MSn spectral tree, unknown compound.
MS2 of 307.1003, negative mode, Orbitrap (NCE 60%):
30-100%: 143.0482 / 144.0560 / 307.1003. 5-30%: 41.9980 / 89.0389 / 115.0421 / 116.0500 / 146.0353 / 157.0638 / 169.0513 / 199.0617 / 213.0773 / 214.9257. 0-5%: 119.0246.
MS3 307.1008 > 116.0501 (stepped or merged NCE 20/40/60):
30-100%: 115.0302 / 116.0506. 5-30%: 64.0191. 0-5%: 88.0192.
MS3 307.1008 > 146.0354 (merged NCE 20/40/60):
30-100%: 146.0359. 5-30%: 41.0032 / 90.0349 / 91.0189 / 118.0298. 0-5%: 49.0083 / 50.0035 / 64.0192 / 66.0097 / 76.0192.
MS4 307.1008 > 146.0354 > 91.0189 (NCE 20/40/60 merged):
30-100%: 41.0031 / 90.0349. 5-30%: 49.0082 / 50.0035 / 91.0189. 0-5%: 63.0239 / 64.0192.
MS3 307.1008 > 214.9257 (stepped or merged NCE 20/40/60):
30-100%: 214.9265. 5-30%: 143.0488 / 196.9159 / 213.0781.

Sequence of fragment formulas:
C14H13F2N4O2- -(C6H7F2N3O2)-> C8H6N-
Identify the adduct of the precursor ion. [M-H]-. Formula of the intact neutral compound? C14H14F2N4O2. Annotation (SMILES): O=C(c1ccc(-c2ncn[nH]2)cc1)N1CCOC(C(F)F)C1.
